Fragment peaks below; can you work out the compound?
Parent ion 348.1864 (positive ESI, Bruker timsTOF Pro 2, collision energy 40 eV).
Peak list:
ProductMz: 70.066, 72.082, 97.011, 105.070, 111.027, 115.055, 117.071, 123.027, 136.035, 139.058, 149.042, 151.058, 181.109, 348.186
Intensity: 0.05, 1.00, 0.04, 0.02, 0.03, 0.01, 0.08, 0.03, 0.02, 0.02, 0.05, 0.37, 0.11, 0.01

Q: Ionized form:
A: [M+H]+
Q: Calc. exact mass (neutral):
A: 347.1780
Q: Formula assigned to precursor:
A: C17H26N5OS+
Q: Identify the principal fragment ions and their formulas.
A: 181.109 C8H13N4O+, 151.058 C9H11S+, 149.042 C9H9S+, 111.027 C6H7S+, 97.011 C5H5S+, 72.082 C4H10N+, 70.066 C4H8N+
Q: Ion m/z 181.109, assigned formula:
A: C8H13N4O+
Q: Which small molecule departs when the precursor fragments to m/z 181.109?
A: C9H13NS
Q: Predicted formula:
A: C17H25N5OS
Q: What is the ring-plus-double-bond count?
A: 8
Q: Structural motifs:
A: tertiary amine; urea; thiophene; pyrazole
Q: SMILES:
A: CCC1c2ccsc2CCN1C(=O)Nc1ccn(CCN(C)C)n1
